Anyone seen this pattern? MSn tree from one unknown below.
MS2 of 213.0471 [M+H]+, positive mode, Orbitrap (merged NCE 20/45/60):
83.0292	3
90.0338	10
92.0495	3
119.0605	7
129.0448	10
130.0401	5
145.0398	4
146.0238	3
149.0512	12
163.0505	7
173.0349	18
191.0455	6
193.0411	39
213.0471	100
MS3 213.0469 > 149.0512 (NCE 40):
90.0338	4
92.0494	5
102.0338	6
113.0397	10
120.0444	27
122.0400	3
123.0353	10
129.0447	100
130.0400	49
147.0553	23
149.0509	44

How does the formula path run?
C9H7F2N2O2+ -(CHFO2)-> C8H6FN2+
Formula	C9H6F2N2O2
Smiles	O=C(O)c1ccc2nc(C(F)F)[nH]c2c1
